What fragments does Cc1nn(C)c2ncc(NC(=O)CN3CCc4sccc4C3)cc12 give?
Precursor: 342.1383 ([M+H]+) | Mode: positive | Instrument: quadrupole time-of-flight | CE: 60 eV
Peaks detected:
large, > 30 %: 175.098 [C9H11N4+]. medium, 5–30 %: 122.072	123.027 [C7H7S+]	134.071 [C7H8N3+]	146.071 [C8H8N3+]	147.078	148.075	148.087 [C8H10N3+]	152.053 [C8H10NS+]	163.098 [C8H11N4+]	189.077 [C9H9N4O+]. small, ≤ 5 %: 93.045 [C5H5N2+]	105.045	107.061.
